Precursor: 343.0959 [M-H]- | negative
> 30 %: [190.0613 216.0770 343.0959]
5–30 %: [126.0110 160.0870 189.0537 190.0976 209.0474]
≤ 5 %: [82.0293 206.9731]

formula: C17H17ClN4O2
fragments: 216.0770 C11H10N3O2-; 190.0613 C9H8N3O2-; 126.0110 C6H5ClN-; 82.0293 C4H4NO-
rdbe: 11
groups: amide; urea; benzene ring; pyridine; aryl chloride
smiles: O=C(CN1CCN(c2cccc(Cl)c2)C1=O)NCc1cccnc1
instrument: Orbitrap ID-X
collision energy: NCE 20%
